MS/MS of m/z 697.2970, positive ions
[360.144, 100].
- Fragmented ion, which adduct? [2M+Na]+
- Which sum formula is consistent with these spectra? C18H19N5O2
- What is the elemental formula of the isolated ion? C36H38N10NaO4+
- In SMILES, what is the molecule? O=C(Nc1ccc(OC2CCCCC2)cc1)c1nc2ncccn2n1
- Instrument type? Bruker timsTOF Pro 2
- Energy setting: 20/40/60 eV combined
- CCS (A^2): 286.9
